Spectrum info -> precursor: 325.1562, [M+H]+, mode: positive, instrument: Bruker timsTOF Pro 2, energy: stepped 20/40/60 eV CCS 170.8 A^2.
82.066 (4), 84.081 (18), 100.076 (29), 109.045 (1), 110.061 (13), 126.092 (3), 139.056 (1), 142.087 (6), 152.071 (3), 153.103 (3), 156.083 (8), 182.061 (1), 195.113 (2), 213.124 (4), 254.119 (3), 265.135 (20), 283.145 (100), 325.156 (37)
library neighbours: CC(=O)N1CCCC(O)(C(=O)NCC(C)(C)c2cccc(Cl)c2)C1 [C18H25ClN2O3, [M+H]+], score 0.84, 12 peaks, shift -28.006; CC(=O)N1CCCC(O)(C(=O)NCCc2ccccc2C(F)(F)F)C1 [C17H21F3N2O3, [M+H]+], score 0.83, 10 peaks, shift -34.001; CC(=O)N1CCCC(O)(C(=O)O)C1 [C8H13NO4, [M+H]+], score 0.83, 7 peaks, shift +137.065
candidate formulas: C16H21FN2O4 (+1.2 ppm), C10H25N6O2PS (-2.5 ppm), C16H22ClFN4 (-8.6 ppm); 41 CHNOPSFCl formulas within 10 ppm
formula: C16H21FN2O4
fragments: 283.145 C14H20FN2O3+, 265.135 C14H18FN2O2+, 156.083 C8H11FNO+, 142.087 C7H12NO2+, 100.076 C5H10NO+, 84.081 C5H10N+, 82.066 C5H8N+
neutral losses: C2H2O (ketene) to 283.145
smiles: CC(=O)N1CCCC(O)(C(=O)NCCOc2cccc(F)c2)C1
